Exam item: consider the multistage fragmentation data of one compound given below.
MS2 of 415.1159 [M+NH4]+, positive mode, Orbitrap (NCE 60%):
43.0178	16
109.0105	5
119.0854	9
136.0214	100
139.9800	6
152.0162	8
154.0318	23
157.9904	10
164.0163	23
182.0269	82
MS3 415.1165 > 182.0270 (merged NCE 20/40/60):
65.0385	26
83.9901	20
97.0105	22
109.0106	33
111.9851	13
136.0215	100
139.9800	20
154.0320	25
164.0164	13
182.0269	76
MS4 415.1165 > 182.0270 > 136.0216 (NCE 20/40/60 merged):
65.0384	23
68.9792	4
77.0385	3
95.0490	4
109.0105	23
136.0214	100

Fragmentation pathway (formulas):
C17H23N2O8S+ -(C9H15NO6)-> C8H8NO2S+ -(CH2O2)-> C7H6NS+
What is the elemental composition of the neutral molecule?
C17H19NO8S
What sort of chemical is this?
Amino acids, peptides, and analogues
Annotation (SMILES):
Cc1oc(=O)oc1COC(=O)C1=C(C2CCCO2)SC2C(C(C)O)C(=O)N12
Which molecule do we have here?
Faropenem daloxate
